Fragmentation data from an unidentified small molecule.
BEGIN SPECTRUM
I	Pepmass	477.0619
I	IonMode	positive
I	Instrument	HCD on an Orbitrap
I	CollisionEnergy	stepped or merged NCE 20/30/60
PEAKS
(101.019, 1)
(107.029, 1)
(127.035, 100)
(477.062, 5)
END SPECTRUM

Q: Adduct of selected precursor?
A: [M+H]+
Q: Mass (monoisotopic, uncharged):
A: 476.0547
Q: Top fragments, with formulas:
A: 127.035 C7H5F2+
Q: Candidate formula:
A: C22H19BrF2N2O3
Q: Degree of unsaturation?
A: 13
Q: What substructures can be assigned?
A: amide; benzene ring; pyridine; aryl fluoride; aryl bromide
Q: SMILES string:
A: CNC(=O)c1ccc(C)c(-n2c(C)cc(OCc3ccc(F)cc3F)c(Br)c2=O)c1
